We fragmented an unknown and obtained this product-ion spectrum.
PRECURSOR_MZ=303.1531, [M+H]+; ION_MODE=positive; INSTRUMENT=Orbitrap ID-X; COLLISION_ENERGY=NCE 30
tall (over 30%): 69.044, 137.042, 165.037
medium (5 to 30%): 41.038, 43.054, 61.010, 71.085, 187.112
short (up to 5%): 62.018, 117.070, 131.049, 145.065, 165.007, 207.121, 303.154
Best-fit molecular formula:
C17H22N2OS
Structure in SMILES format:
CCCCCOc1ccccc1C(=CSC)n1ccnc1
What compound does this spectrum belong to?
Neticonazole
